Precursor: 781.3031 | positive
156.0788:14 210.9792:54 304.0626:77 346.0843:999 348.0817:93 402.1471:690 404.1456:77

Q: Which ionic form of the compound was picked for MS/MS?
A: [2M+Na]+
Q: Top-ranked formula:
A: C18H25N3O4S
Q: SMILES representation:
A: CC(C)N(C(=O)CS(=O)(=O)Cc1nc(C(C)(C)C)no1)c1ccccc1
Q: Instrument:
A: Bruker timsTOF Pro 2
Q: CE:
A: 60 eV
Q: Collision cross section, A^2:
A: 276.7
